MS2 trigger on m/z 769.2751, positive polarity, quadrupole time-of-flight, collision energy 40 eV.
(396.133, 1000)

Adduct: [2M+Na]+
Formula: C22H19N3O3
Precursor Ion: C44H38N6NaO6+
